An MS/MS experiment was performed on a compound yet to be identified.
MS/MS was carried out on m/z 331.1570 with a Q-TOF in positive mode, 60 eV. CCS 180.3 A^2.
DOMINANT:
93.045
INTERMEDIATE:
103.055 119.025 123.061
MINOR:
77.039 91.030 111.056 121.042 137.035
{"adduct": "[M+H]+", "formula": "C17H19FN4O2", "smiles": "CC(NC(=O)Nc1ccnc(C(=O)N(C)C)c1)c1ccc(F)cc1"}
